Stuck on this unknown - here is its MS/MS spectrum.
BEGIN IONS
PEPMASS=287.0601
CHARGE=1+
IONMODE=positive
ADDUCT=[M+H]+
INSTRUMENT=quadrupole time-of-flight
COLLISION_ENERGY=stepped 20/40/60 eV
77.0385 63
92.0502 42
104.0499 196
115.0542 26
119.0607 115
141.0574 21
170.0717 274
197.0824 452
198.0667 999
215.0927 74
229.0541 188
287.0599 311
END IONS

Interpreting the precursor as [M+H]+ gives M = 287.0601 - 1.0073, i.e. 286.0528 Da.
How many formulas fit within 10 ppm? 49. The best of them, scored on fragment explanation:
C13H10N4O2S +1.3 ppm, 100%
C10H8F2N4O4 +5.1 ppm, 79%
C8H10F4N4OS +5.9 ppm, 100%
C6H13ClFN6O2P +6.3 ppm, 79%
Coverage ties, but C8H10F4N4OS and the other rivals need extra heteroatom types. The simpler C13H10N4O2S is right (+1.3 ppm; RDBE 11).
Diagnostic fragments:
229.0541 C11H9N4S+, loss of C2H2O2
197.0824 C11H9N4+, loss of C2H2O2S
77.0385 C6H5+, loss of C7H6N4O2S; phenyl
Substructures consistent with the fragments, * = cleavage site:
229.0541 *Sc1ccc2nnc(-c3ccccc3)n2n1
197.0824 *c1ccc2nnc(-c3ccccc3)n2n1
77.0385 *c1ccccc1
Conclusion: 2-({3-phenyl-[1,2,4]triazolo[4,3-b]pyridazin-6-yl}sulfanyl)acetic acid, C13H10N4O2S, O=C(O)CSc1ccc2nnc(-c3ccccc3)n2n1.
